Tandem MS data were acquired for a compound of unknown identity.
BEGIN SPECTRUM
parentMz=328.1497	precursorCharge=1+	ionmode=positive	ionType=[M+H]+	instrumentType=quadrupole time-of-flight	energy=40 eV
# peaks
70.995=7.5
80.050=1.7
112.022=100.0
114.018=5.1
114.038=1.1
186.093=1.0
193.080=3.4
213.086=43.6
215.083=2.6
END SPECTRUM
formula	C15H22FN3O2S
groups	lactone, tertiary amine, pyrrolidine, thiazole
name	3-({[(2S,4S)-4-fluoro-1-[(2-methyl-1,3-thiazol-4-yl)methyl]pyrrolidin-2-yl]methyl}(methyl)amino)oxolan-2-one
smiles	FC1CC(CN(C)C2CCOC2=O)N(Cc2csc(C)n2)C1
